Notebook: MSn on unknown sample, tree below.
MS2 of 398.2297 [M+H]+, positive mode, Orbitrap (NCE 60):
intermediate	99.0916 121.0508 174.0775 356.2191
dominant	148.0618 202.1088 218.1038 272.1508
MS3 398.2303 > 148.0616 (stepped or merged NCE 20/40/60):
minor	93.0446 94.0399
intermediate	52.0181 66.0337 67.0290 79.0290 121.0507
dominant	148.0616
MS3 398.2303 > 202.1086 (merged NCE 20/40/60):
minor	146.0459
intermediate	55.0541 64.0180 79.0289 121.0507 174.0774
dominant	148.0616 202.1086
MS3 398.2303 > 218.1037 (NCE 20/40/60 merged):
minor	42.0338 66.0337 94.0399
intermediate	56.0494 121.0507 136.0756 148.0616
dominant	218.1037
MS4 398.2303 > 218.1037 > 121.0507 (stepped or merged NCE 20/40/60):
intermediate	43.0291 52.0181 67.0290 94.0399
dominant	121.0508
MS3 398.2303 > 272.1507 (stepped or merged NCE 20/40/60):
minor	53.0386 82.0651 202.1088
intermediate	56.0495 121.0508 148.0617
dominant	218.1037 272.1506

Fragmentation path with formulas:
C20H28N7O2+ -(C14H22N2O2)-> C6H6N5+
C20H28N7O2+ -(C10H16N2O2)-> C10H12N5+
C20H28N7O2+ -(C10H16N2O)-> C10H12N5O+ -(C5H7NO)-> C5H5N4+
C20H28N7O2+ -(C6H10N2O)-> C14H18N5O+
Empirical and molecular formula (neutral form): C20H27N7O2
Which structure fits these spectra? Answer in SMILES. CC(=O)N1CCN(CC#CCOC2CCN(c3ccc4nncn4n3)CC2)CC1
